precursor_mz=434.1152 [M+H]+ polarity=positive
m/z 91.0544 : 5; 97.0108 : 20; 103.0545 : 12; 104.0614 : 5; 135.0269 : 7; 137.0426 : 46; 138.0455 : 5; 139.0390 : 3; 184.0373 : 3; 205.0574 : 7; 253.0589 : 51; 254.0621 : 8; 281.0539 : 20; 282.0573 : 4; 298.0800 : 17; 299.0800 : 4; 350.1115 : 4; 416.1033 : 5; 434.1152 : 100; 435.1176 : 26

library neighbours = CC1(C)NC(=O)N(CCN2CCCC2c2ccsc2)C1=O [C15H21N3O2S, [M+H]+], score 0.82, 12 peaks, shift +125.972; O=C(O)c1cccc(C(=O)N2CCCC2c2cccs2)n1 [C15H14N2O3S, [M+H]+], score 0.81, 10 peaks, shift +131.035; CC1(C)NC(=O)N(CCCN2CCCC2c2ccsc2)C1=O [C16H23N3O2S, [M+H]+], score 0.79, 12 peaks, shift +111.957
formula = C21H18F3N3O2S
smiles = Cc1cc(=O)c(C(=O)N2CCCC2c2cccs2)nn1-c1ccccc1C(F)(F)F
instrument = Bruker timsTOF Pro 2
collision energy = stepped 20/40/60 eV
ccs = 184.9
